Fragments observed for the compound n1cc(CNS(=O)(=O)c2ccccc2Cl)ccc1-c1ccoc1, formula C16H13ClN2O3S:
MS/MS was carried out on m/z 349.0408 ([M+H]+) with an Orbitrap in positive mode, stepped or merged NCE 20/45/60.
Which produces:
strong (>30%): 145.0523 145.0759 [C9H9N2+] 173.0710 [C10H9N2O+] 349.0405 [C16H14ClN2O3S+]
medium (5-30%): 118.0651 [C8H8N+] 158.0599 [C10H8NO+] 174.0788 [C10H10N2O+] 177.0421
weak (<5%): 117.0573 [C8H7N+] 130.0651 [C9H8N+] 146.0837 [C9H10N2+] 159.0678
